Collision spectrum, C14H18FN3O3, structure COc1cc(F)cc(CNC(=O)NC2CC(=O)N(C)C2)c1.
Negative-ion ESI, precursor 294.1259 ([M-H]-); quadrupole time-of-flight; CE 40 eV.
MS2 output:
95.0309 [0.18][C6H4F-] 96.0471 [0.12] 98.0497 [0.05][C4H6N2O-] 110.0172 [0.82] 111.0302 [0.05] 124.0569 [0.12][C7H7FN-] 125.0405 [1.00][C7H6FO-] 139.0442 [0.10][C7H6FNO-] 150.0338 [0.05] 163.0306 [0.20] 165.0177 [0.06] 165.0217 [0.06]
CCS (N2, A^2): 170.2
